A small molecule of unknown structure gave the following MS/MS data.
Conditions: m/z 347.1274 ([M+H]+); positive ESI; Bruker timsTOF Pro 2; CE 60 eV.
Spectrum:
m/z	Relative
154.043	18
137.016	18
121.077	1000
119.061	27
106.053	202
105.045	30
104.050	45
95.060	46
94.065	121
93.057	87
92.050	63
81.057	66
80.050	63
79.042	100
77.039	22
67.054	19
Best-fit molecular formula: C17H19ClN4O2
Candidate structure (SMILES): CN(C)c1ccnc(C(=O)NC(C)(C(N)=O)c2cccc(Cl)c2)c1
